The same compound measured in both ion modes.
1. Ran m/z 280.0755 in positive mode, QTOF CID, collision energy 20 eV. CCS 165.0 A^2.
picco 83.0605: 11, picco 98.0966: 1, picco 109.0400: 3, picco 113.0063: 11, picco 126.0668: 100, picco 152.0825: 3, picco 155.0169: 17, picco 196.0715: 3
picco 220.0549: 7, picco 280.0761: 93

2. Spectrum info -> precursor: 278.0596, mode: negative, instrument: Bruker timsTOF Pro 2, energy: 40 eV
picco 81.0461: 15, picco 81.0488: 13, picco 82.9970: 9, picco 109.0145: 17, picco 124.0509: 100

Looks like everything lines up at 279.0682 from 280.0755 as [M+H]+, 279.0669 from 278.0596 as [M-H]- neutral.
{"formula": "C12H13N3O3S", "fragments": "from the [M-H]- precursor, 124.0509 C5H6N3O-; 82.9970 C4H3S-; 81.0461 C4H5N2-", "smiles": "Cn1nccc1C(=O)NC(CC(=O)O)c1cccs1", "name": "3-[(1-methyl-1H-pyrazol-5-yl)formamido]-3-(thiophen-2-yl)propanoic acid"}
